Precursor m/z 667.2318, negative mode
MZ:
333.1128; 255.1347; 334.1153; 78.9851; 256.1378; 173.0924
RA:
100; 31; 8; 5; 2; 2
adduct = [2M-H]-
neutral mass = 334.1199
formula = C13H22N2O6S
smiles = O=C(O)CN(CC1CN(C(=O)CC2CC2)CCO1)S(C)(=O)=O
instrument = Bruker timsTOF Pro 2
collision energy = 20/40/60 eV combined
ccs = 246.8
